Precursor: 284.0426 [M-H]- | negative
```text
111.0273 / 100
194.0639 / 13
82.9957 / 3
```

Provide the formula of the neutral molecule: C12H15NO3S2. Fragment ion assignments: 194.0639 C10H12NOS-; 111.0273 C6H7S-; 82.9957 C4H3S-. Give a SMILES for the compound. CCc1ccsc1C(=O)NC1(C(=O)O)CCSC1. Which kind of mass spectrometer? Bruker timsTOF Pro 2. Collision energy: 40 eV. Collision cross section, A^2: 164.9.
